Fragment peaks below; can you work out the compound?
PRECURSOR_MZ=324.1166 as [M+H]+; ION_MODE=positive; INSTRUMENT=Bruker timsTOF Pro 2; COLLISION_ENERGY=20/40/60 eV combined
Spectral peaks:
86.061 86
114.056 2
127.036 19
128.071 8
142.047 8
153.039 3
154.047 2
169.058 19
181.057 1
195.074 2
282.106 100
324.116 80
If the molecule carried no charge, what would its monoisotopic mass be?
323.1081
Molecular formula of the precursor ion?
C15H16F2N3O3+
Dominant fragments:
282.106 C13H14F2N3O2+; 169.058 C8H7F2N2+; 128.071 C6H10NO2+; 127.036 C7H5F2+; 86.061 C4H8NO+
Which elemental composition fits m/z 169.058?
C8H7F2N2+
Can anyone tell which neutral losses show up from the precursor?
C2H2O (ketene) to 282.106
Molecular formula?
C15H15F2N3O3
In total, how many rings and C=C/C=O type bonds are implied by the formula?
9
Which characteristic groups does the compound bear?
amide; benzene ring; morpholine; aryl fluoride
Structural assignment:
CC(=O)N1CCOC(c2nc(Cc3cc(F)cc(F)c3)no2)C1
